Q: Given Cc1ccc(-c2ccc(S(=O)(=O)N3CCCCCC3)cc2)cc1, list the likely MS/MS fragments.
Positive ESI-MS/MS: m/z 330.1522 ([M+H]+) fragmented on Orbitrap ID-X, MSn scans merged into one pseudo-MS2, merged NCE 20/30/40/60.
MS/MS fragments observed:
44.9793, 0.08
53.0385, 0.15
58.0648, 0.04
67.0540, 0.23
79.0541, 0.03
86.0960, 0.02
97.0105, 1.00
105.0696, 0.03
135.0802, 0.02
151.0575, 0.59
153.0731, 0.03
330.1528, 0.11
